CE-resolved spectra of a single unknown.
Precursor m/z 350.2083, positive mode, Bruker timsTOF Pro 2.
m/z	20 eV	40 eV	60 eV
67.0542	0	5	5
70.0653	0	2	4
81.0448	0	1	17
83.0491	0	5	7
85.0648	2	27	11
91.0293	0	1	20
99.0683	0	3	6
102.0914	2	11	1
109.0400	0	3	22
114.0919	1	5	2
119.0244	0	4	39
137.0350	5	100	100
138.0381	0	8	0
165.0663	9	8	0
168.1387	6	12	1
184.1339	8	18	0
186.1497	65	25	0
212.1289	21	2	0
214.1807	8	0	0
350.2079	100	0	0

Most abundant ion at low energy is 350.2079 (C18H28N3O4+); at high energy it is 137.0350 (C6H5N2O2+).
ADDUCT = [M+H]+
FRAGMENTS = 212.1289 C11H18NO3+, 186.1497 C10H20NO2+, 184.1339 C10H18NO2+, 168.1387 C10H18NO+, 137.0350 C6H5N2O2+, 119.0244 C6H3N2O+, 109.0400 C5H5N2O+, 102.0914 C5H12NO+
FORMULA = C18H27N3O4
SMILES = CCOc1ncccc1NC(=O)N(CC1CCCO1)CC1CCCO1
